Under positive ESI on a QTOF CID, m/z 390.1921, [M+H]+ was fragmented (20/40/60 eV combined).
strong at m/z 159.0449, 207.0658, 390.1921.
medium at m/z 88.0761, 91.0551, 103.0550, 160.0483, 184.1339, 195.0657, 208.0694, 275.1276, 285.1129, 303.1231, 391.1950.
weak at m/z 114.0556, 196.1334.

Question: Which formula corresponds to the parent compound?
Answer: C21H27NO6
Question: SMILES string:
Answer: COc1c(C)c2c(c(O)c1CC=C(C)CCC(=O)N1CCOCC1)C(=O)OC2
